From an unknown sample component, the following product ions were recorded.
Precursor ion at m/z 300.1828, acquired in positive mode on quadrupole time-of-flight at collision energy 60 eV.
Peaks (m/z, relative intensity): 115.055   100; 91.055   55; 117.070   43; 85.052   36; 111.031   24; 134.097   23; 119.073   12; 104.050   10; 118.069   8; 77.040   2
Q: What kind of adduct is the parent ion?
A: [M+H]+
Q: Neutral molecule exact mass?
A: 299.1746
Q: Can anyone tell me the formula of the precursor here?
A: C16H22N5O+
Q: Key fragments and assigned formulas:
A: 117.070 C9H9+; 115.055 C9H7+; 111.031 C3H3N4O+; 91.055 C7H7+; 85.052 C2H5N4+
Q: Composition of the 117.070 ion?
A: C9H9+
Q: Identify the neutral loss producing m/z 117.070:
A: C7H13N5O
Q: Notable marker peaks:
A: 77.040 = phenyl
Q: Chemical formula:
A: C16H21N5O
Q: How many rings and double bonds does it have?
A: 9
Q: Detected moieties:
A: urea; benzene ring
Q: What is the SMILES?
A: CC(C)(C)n1cnc(NC(=O)NC2(c3ccccc3)CC2)n1
